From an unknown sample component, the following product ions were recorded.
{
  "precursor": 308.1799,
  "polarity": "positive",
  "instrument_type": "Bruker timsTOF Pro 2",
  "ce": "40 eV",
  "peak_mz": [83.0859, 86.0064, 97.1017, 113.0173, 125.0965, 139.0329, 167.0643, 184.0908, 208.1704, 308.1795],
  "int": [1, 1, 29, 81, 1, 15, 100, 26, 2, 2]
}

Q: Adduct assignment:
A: [M+H]+
Q: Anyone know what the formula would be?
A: C16H25N3OS
Q: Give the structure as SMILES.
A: O=C(CC1CCCCC1)NC1CCN(c2nccs2)CC1
